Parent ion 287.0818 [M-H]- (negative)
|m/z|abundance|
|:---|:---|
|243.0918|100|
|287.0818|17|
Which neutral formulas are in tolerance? C10H16N4O4S (-0.5 ppm), C10H13F5N2O2 (-2.2 ppm), C18H12N2O2 (-2.8 ppm); 24 CHNOPSFCl formulas within 5 ppm. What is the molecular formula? C18H12N2O2. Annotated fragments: 243.0918 C17H11N2-. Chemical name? 2-(1H-indol-3-yl)quinoline-4-carboxylic acid. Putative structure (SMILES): O=C(O)c1cc(-c2c[nH]c3ccccc23)nc2ccccc12. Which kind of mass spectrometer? Orbitrap ID-X. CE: NCE 15.
